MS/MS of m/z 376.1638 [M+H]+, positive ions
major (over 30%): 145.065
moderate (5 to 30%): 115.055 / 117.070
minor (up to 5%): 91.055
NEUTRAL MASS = 375.1558
CANDIDATE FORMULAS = C12H22ClF4N7 (+1.0 ppm), C20H20F3N3O (+1.8 ppm), C14H25N5O5S (-3.0 ppm), C12H22ClN9O3 (+8.3 ppm); 82 CHNOPSFCl formulas within 10 ppm
FORMULA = C20H20F3N3O
FRAGMENTS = 145.065 C10H9O+; 117.070 C9H9+; 115.055 C9H7+
SMILES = O=C(c1ccc2c(c1)CCC2)N1CCN(c2ccc(C(F)(F)F)cn2)CC1
INSTRUMENT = Bruker timsTOF Pro 2
COLLISION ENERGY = 40 eV
CCS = 185.3
